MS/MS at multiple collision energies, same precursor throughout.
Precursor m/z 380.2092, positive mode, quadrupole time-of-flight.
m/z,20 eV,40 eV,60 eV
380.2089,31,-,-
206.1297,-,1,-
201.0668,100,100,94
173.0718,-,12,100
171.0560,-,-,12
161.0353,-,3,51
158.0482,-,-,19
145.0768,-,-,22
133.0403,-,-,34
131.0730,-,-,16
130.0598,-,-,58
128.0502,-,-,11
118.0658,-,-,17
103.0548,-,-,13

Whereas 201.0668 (C11H9N2O2+) is the most intense fragment under gentle conditions, 173.0718 (C10H9N2O+) prevails under harsh ones.
{"adduct": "[M+H]+", "fragments": "201.0668 C11H9N2O2+; 173.0718 C10H9N2O+; 171.0560 C10H7N2O+; 161.0353 C8H5N2O2+; 145.0768 C9H9N2+; 133.0403 C7H5N2O+; 131.0730 C9H9N+; 118.0658 C8H8N+", "formula": "C21H25N5O2", "smiles": "c1cc(C(=O)N2CCC(c3ccnn3CC)CC2)cc2[nH]c(=O)n(C3CC3)c12"}
